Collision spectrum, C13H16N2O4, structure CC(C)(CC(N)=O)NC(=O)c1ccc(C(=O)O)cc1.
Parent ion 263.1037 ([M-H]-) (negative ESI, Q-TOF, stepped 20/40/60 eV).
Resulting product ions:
  119.050 (118)
  120.046 (413) = C7H6NO-
  160.077 (483) = C10H10NO-
  164.035 (58) = C8H6NO3-
  204.067 (99) = C11H10NO3-
  219.114 (97) = C12H15N2O2-
  263.104 (999) = C13H15N2O4-
